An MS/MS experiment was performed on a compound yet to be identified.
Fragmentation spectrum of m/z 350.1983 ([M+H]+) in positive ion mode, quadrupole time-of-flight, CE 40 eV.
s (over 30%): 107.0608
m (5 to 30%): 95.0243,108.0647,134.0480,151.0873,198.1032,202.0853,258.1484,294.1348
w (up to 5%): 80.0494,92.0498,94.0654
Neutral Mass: 349.1903
Precursor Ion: C20H24N5O+
Fragments: 202.0853 C10H10N4O+; 107.0608 C6H7N2+; 95.0243 C4H3N2O+
Formula: C20H23N5O
Rdbe: 12
Groups: amide; pyridine; pyrazole
Smiles: CC(C)(C)n1cc(C(=O)N(Cc2ccncc2)Cc2cccnc2)cn1
